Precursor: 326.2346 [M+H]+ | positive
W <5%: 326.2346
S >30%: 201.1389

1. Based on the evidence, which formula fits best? C19H27N5
2. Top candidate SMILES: CC(C)(C)c1cn(C2CC3CCC(C2)N3Cc2ccccn2)nn1
3. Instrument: Orbitrap ID-X
4. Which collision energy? 30% (normalized)
